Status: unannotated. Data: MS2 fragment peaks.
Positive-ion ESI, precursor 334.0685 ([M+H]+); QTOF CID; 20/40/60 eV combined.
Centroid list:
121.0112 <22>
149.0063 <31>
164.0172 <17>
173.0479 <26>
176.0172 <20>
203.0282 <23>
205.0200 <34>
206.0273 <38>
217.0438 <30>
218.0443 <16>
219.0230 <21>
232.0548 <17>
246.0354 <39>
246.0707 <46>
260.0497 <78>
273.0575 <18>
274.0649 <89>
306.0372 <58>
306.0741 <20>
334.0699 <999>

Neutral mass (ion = [M+H]+): 334.0685 - 1.0073 = 333.0612 Da.
Taking C15H15N3O2S2 from the 85 candidates at 10 ppm (+2.0 ppm error, RDBE 10).
Taking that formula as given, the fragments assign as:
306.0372 C13H12N3O2S2+, loss of ethylene (C2H4)
274.0649 C13H12N3O2S+, loss of C2H4S
260.0497 C12H10N3O2S+, loss of C3H6S
246.0707 C12H12N3OS+, loss of C3H4OS
217.0438 C11H9N2OS+, loss of C4H7NOS
Correct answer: O=C1COc2ccc(-c3csc(N4CCSCC4)n3)cc2N1 with formula C15H15N3O2S2
